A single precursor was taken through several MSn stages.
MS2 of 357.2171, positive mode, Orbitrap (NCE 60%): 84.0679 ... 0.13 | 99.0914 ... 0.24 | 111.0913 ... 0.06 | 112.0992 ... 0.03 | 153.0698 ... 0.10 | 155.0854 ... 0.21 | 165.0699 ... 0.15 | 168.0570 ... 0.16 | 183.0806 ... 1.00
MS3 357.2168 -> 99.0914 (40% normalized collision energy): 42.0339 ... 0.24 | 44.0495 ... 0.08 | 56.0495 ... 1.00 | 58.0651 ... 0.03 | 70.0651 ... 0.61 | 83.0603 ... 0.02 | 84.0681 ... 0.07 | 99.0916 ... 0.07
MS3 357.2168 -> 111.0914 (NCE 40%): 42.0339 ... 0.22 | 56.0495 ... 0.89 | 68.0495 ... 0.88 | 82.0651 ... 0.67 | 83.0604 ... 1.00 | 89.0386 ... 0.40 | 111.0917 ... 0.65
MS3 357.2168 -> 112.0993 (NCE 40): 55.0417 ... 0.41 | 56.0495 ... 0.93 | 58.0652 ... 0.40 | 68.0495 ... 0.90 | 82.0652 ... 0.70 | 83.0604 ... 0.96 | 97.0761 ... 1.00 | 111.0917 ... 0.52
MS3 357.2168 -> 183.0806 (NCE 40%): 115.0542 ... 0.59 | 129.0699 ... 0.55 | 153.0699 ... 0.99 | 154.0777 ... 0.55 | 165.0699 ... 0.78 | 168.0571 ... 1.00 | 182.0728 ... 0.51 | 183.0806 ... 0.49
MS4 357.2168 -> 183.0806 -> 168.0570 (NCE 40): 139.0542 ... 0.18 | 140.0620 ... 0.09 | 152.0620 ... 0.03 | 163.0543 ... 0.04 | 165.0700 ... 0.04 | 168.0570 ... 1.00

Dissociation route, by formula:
C21H29N2O3+ -(C16H18O3)-> C5H11N2+
C21H29N2O3+ -(C15H18O3)-> C6H11N2+
C21H29N2O3+ -(C15H17O3)-> C6H12N2+
C21H29N2O3+ -(C8H18N2O2)-> C13H11O+ -(CH3)-> C12H8O+
ADDUCT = [M+H]+
FORMULA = C21H28N2O3
SMILES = OCCOCCN1CCN(Cc2cccc(Oc3ccccc3)c2)CC1
